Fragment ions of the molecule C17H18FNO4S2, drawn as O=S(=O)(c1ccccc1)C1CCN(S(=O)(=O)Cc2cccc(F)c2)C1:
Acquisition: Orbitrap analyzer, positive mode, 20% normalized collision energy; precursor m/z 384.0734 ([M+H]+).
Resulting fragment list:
68.049(23)
109.044(70)
210.058(13)
243.110(12)
320.111(100)
